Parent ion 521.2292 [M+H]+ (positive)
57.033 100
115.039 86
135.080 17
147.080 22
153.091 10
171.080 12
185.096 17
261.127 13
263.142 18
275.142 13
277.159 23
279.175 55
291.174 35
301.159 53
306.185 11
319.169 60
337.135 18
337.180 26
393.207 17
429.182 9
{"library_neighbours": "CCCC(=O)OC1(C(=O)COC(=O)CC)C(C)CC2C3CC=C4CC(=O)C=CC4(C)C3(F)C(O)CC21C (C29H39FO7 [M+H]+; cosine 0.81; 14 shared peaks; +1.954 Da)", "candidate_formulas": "C19H41N2O10PS (-0.1 ppm), C28H37ClO7 (-1.6 ppm), C27H38Cl2N4S (+4.8 ppm); 167 CHNOPSFCl formulas within 5 ppm", "formula": "C28H37ClO7", "class": "Steroids and steroid derivatives / Pregnane steroids", "name": "Beclomethasone dipropionate", "smiles": "CCC(=O)OCC(=O)C1(OC(=O)CC)C(C)CC2C3CCC4=CC(=O)C=CC4(C)C3(Cl)C(O)CC21C", "instrument": "Orbitrap ID-X", "collision_energy": "NCE 20%"}
